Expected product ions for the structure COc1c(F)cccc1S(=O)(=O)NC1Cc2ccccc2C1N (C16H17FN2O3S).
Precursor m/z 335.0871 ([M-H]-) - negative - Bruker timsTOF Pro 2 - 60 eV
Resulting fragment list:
75.0240 16
77.9656 47
91.0194 8
95.0305 51
106.0058 6
110.0172 12
110.0411 9
111.0250 41
125.0281 100
126.0115 35
171.9855 7
204.0135 11
